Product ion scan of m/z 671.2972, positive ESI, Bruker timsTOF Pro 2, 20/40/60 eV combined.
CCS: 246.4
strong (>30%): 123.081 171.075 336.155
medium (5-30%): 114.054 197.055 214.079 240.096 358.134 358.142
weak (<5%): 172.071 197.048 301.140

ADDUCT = [2M+H]+
PRECURSOR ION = C28H41F6N6O6+
FRAGMENTS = 240.096 C8H13F3N3O2+; 171.075 C5H10F3N2O+; 114.054 C5H8NO2+
FORMULA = C14H20F3N3O3
SMILES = C(=O)(CNC(=O)NC(C)c1cc(C)oc1C)N(C)CC(F)(F)F
